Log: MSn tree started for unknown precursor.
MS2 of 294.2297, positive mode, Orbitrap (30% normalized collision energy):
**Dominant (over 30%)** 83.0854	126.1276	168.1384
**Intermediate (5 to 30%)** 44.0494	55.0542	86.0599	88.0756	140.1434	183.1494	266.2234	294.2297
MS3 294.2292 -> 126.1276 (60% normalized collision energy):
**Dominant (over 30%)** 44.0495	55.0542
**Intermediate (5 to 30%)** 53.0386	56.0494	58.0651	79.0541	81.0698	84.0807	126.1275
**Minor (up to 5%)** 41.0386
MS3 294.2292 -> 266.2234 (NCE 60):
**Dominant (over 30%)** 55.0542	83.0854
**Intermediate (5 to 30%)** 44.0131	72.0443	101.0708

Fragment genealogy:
C15H28N5O+ -(C7H12N4O)-> C8H16N+
C15H28N5O+ -(N2)-> C15H28N3O+
{"adduct": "[M+H]+", "formula": "C15H27N5O", "smiles": "CCN(C(=O)Cn1nnnc1C(C)(C)C)C1CCCCC1"}
